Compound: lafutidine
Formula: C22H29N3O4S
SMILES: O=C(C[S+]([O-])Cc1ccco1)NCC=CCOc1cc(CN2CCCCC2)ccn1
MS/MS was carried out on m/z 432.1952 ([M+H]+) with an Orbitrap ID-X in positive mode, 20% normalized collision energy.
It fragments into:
81.0334  28 | 119.0855  29 | 135.0804  7 | 159.0350  22 | 192.1267  2 | 193.1337  89 | 222.0594  4 | 240.0694  51 | 273.1595  3 | 351.1614  100 | 432.1954  4
